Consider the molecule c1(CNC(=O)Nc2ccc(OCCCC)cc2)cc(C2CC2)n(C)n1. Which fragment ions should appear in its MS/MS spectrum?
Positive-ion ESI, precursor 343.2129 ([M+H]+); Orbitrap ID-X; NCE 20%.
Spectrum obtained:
135.0913=100 [C8H11N2+] 152.1178=67 [C8H14N3+]
178.0973=6 [C9H12N3O+] 343.2132=4 [C19H27N4O2+]
